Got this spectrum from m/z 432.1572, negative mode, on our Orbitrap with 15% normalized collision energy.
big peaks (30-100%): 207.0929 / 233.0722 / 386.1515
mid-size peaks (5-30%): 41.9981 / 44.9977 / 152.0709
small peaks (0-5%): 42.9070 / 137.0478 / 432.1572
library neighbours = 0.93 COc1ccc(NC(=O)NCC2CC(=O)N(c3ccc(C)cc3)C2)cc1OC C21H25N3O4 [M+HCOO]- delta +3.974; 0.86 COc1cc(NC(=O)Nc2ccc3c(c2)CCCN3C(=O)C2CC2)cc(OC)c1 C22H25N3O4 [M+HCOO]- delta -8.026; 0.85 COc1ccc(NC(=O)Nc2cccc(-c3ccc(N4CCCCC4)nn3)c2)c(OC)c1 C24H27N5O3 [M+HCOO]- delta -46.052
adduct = [M+HCOO]-
formula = C20H22FN3O4
smiles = COc1cccc(NC(=O)NCC2CC(=O)N(c3ccc(F)cc3)C2)c1OC
